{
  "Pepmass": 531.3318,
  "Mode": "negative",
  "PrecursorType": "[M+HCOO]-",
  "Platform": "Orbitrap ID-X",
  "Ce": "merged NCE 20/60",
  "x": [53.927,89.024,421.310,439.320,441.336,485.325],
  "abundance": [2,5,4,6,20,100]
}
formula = C30H46O5
class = Lipids and lipid-like molecules > Prenol lipids
smiles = C=C(C)C1CCC2(C(=O)O)CCC3(C(=O)O)C(CCC4C5(C)CCC(O)C(C)(C)C5CCC43C)C12
reported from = Heteropanax fragrans
